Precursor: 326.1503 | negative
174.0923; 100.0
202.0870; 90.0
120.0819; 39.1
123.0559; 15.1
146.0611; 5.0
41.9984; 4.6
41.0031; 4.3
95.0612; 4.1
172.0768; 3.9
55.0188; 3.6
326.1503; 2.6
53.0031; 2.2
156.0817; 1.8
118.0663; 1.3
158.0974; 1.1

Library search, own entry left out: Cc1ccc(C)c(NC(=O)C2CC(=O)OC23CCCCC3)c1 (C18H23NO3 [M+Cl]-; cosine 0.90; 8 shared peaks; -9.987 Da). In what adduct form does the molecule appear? [M-H]-. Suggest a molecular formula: C18H21N3O3. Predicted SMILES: CC(=NNC(=O)CCC(=O)Nc1ccc(C)c(C)c1)c1ccco1. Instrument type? Orbitrap ID-X, MSn scans merged into one pseudo-MS2. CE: NCE 15/20/40/60 merged.
